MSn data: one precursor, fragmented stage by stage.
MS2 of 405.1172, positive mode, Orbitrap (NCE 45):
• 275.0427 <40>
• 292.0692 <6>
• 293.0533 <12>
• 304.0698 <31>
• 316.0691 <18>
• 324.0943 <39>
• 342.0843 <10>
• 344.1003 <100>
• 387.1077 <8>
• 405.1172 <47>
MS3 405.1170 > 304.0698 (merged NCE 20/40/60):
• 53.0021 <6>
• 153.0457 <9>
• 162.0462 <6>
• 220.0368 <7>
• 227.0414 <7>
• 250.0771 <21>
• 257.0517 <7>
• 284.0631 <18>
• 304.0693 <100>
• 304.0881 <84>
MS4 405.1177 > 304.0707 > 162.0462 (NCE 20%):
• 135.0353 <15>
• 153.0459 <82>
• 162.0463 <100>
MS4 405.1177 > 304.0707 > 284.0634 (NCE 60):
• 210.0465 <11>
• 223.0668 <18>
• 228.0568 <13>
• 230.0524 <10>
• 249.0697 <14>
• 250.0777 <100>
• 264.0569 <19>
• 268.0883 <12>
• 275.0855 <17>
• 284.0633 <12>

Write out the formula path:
C19H16F3N4O3+ -(C4H7NO2)-> C15H9F3N3O+
Adduct	[M+H]+
Formula	C19H15F3N4O3
Class	Organoheterocyclic compounds > Diazanaphthalenes > Naphthyridines
Smiles	NC1CCN(c2nc3c(cc2F)c(=O)c(C(=O)O)cn3-c2ccc(F)cc2F)C1
Name	Tosufloxacin
